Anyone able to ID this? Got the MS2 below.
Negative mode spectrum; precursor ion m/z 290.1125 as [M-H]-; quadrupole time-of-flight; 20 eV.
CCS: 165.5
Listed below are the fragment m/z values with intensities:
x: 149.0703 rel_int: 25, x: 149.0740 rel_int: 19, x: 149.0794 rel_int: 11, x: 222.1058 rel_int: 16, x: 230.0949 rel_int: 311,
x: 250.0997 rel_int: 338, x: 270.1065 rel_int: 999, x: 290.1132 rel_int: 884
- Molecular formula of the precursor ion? C12H15F3N3O2-
- Main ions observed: 270.1065 C12H14F2N3O2-, 250.0997 C12H13FN3O2-, 230.0949 C12H12N3O2-
- Composition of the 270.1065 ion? C12H14F2N3O2-
- Molecular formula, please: C12H16F3N3O2
- In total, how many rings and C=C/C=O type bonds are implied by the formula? 5
- SMILES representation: Cn1cc(C(=O)N2CCCC(CC(F)(F)F)C2)[nH]c1=O
